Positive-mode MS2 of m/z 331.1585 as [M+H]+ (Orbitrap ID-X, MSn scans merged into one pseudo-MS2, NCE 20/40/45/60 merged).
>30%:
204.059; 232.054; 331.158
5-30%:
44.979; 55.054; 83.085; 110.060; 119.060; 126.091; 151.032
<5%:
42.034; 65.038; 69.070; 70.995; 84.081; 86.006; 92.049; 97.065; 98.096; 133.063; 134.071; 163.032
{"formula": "C17H22N4OS", "diagnostic_ions": "84.081 = tetrahydropyridinium (piperidine type)", "rdbe": "9", "name": "4-METHYL-N-[4-METHYL-5-(4-METHYLPIPERIDINE-1-CARBONYL)-1,3-THIAZOL-2-YL]PYRIDIN-2-AMINE", "smiles": "Cc1ccnc(Nc2nc(C)c(C(=O)N3CCC(C)CC3)s2)c1"}
